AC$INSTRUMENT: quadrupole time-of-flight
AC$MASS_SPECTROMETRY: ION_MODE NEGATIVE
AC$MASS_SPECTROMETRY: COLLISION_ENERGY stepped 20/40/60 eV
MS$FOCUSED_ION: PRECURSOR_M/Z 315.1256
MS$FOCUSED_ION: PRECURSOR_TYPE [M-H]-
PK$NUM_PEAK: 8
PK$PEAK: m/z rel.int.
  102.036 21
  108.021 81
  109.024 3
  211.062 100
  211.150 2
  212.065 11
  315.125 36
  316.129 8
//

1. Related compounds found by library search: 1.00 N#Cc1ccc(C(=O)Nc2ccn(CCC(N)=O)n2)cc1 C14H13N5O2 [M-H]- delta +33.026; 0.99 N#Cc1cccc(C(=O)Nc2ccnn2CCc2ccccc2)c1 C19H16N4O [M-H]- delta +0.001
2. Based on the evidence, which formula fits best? C19H16N4O
3. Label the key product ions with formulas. 211.062 C11H7N4O-, 108.021 C4H2N3O-, 102.036 C7H4N-
4. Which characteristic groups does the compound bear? amide, nitrile, benzene ring, pyrazole
5. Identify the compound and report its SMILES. N#Cc1ccc(C(=O)Nc2ccnn2CCc2ccccc2)cc1
